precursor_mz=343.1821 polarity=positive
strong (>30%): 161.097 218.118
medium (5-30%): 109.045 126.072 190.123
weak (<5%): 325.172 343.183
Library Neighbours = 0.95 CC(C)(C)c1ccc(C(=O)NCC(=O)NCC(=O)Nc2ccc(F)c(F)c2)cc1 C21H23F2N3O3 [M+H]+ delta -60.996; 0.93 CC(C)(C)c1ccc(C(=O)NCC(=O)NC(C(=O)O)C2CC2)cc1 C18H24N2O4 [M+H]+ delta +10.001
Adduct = [M+H]+
Candidate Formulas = C11H25F2N6O2P (+1.0 ppm), C15H26F4N2S (-1.3 ppm), C20H23FN2O2 (+1.4 ppm), C18H28FO3P (-3.5 ppm), C13H28FN2O5P (+8.3 ppm); 46 CHNOPSFCl formulas within 10 ppm
Formula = C20H23FN2O2
Fragments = 218.118 C13H16NO2+, 126.072 C7H9FN+, 109.045 C7H6F+
Diagnostic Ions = 109.045 = fluorobenzyl
Groups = amide; benzene ring; aryl fluoride
Smiles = c1(CNC(=O)CNC(=O)c2ccc(C(C)(C)C)cc2)ccc(F)cc1
Instrument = Bruker timsTOF Pro 2
Collision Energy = 20 eV
Ccs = 196.8
